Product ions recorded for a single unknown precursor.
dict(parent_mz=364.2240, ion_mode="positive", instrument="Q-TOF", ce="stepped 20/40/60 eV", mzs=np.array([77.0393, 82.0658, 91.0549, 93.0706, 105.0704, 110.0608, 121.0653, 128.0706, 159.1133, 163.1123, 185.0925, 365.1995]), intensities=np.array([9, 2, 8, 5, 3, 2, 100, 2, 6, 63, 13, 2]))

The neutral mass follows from [M+H]+ as 364.2240 - 1.0073 = 363.2167 Da.
We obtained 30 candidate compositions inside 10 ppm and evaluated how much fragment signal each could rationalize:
C12H29N9O2S +0.6 ppm, 99%
C19H29N3O4 +2.5 ppm, 99%
C15H25N9O2 +9.9 ppm, 99%
Explained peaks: C19H29N3O4 ties C15H25N9O2. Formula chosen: C19H29N3O4 (+2.5 ppm, RDBE 7).
Proposed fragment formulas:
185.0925 C8H13N2O3+, loss of C11H17NO
163.1123 C11H15O+, loss of C8H15N3O3
121.0653 C8H9O+, loss of C11H21N3O3
91.0549 C7H7+, loss of C12H23N3O4; benzyl/tropylium
77.0393 C6H5+, loss of C13H25N3O4; phenyl
Annotation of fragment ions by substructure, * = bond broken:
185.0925 *C(=O)N1CC(O)C(CC(=O)NC)C1
163.1123 *Cc1ccc(C)cc1OC(C)C
121.0653 *Cc1ccc(C)cc1O*
91.0549 *c1ccc(C)cc1*
Match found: C19H29N3O4 / CNC(=O)CC1CN(C(=O)NCc2ccc(C)cc2OC(C)C)CC1O
